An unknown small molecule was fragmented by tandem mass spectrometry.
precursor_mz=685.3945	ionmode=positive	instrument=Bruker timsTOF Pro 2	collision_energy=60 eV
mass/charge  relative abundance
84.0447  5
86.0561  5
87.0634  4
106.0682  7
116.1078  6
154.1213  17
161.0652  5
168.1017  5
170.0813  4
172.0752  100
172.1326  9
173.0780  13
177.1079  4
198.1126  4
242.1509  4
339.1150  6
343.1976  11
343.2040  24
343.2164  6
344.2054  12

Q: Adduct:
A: [2M+H]+
Q: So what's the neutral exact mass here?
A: 342.1943
Q: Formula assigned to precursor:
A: C40H53N4O6+
Q: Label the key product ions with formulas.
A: 116.1078 C6H14NO+; 84.0447 C4H6NO+
Q: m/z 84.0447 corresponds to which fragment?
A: C4H6NO+
Q: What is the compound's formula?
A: C20H26N2O3
Q: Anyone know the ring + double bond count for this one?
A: 9
Q: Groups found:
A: amide, benzene ring, indole, morpholine
Q: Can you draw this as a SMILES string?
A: C1CC2(CCO1)CN(C(=O)c1cc3c(C)c(C)ccc3[nH]1)CC(C)O2
